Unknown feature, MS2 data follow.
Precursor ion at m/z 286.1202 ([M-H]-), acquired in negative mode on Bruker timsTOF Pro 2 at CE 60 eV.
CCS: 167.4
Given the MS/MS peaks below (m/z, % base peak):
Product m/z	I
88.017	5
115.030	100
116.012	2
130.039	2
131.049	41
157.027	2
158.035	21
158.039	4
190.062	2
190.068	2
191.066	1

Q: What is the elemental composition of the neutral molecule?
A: C15H17N3O3
Q: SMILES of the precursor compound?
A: COC(=O)c1cccc2[nH]c(NC(=O)C3CC(C)C3)nc12
